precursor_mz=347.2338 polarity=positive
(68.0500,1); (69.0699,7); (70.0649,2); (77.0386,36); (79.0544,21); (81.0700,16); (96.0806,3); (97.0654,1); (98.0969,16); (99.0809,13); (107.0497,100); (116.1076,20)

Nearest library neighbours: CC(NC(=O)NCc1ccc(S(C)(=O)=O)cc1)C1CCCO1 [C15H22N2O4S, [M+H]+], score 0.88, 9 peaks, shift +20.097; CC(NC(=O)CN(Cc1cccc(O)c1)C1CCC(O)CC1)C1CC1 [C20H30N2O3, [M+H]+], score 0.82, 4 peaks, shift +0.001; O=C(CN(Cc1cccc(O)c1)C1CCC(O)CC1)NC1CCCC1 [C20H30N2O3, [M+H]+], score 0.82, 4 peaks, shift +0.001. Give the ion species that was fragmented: [M+H]+. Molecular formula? C20H30N2O3. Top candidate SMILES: O=C(NCc1cccc(OC2CCCCC2)c1)N1CCC(CCO)C1. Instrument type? Bruker timsTOF Pro 2. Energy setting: 60 eV. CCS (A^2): 194.8.
